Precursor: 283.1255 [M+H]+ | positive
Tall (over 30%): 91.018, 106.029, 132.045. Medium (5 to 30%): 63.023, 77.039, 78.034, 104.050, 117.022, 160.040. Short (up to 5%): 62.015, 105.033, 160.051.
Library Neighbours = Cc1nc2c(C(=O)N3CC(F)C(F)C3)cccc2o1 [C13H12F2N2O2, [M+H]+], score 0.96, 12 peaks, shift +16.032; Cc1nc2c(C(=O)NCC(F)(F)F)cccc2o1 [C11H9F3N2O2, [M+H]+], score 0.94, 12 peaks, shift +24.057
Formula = C14H16F2N2O2
Smiles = Cc1nc2c(C(=O)N(CC(F)F)C(C)C)cccc2o1
Instrument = Bruker timsTOF Pro 2
Collision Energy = 60 eV
Ccs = 159.0
